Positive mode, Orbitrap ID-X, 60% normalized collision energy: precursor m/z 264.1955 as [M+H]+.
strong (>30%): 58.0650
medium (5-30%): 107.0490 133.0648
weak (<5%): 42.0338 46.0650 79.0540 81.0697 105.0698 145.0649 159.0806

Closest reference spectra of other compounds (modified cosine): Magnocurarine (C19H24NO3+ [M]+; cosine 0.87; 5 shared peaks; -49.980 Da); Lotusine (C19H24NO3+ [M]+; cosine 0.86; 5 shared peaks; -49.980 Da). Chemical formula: C16H25NO2. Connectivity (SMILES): CN(C)CC(c1ccc(O)cc1)C1(O)CCCCC1. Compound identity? Desvenlafaxine.
